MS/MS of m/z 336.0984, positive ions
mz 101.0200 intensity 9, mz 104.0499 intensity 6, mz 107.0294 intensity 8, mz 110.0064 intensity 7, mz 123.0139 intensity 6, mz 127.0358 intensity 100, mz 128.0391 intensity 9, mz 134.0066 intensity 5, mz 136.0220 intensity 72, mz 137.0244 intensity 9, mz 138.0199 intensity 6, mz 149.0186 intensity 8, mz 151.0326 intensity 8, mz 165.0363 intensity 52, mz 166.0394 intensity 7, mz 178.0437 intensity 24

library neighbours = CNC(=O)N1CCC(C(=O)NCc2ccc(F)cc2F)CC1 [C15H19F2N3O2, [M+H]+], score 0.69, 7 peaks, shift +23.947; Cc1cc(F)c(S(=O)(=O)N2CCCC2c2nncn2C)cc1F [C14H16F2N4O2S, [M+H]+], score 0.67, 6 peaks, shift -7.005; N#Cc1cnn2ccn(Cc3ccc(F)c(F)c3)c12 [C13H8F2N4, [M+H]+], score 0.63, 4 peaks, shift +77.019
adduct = [M+H]+
neutral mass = 335.0904
candidate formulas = C16H15F2N3OS (+2.2 ppm), C14H17F3NO3P (+3.9 ppm), C8H19F2N5O3S2 (+4.1 ppm), C11H10FN9O3 (+6.1 ppm), C15H23ClFNS2 (-9.9 ppm); 77 CHNOPSFCl formulas within 10 ppm
formula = C16H15F2N3OS
fragments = 178.0437 C8H8N3S+; 127.0358 C7H5F2+; 107.0294 C7H4F+
groups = alcohol; benzene ring; thiophene; pyrazole; aryl fluoride
smiles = OCCn1nc(-c2cccs2)cc1NCc1cc(F)ccc1F
instrument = Bruker timsTOF Pro 2
collision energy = 60 eV
ccs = 177.8
